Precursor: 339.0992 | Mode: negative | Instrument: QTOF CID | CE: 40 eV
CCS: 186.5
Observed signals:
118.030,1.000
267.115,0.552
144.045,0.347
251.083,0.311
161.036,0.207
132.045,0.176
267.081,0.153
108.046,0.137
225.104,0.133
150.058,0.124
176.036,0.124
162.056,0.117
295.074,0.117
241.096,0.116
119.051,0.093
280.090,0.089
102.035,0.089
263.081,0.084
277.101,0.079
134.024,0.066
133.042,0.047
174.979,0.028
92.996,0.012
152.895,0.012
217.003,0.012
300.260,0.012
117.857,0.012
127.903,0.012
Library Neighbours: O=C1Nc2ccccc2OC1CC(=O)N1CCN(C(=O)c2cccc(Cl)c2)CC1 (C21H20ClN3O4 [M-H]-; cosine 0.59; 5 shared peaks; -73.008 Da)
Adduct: [M-H]-
Neutral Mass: 340.1059
Formula: C18H16N2O5
Groups: carboxylic acid, amide, lactam, benzene ring
Name: 3-{[(2-methyl-3-oxo-3,4-dihydro-2H-1,4-benzoxazin-8-yl)formamido]methyl}benzoic acid
Smiles: CC1Oc2c(cccc2C(=O)NCc2cccc(C(=O)O)c2)NC1=O
